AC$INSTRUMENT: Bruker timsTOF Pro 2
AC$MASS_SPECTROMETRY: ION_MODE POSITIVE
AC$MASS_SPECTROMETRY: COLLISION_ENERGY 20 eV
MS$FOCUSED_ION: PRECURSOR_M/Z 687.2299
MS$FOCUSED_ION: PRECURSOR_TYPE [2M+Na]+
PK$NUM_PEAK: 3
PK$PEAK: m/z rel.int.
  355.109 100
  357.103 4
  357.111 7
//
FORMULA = C17H20N2O3S
